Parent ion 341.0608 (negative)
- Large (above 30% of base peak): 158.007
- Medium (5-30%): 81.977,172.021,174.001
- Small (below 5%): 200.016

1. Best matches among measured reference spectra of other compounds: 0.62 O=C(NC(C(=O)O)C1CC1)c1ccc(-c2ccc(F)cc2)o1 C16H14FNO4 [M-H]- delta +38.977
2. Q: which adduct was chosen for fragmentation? [M-H]-
3. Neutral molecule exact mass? 342.0674
4. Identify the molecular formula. C17H14N2O4S
5. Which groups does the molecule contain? lactone, amide, benzene ring, furan, thiazole
6. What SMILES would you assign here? O=C(NCC1CCOC1=O)c1ccc(-c2nc3ccccc3s2)o1
7. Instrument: Bruker timsTOF Pro 2
8. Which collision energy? 60 eV
9. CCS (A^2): 186.3
